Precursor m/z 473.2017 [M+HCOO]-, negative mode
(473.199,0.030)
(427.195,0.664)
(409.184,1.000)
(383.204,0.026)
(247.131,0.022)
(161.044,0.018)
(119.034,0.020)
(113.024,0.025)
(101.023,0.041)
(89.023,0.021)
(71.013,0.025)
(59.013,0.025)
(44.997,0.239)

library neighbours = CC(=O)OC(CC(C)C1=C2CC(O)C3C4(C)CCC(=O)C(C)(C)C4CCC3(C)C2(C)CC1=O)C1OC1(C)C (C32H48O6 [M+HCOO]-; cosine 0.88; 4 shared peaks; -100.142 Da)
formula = C21H32O9
fragments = 427.195 C21H31O9-, 409.184 C21H29O8-, 101.023 C4H5O3-, 44.997 CHO2-
smiles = C=C1C(=O)OC2CC(C)=C(C(C)CCCOC3OC(CO)C(O)C(O)C3O)C(O)C12
instrument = Orbitrap ID-X
collision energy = NCE 20%
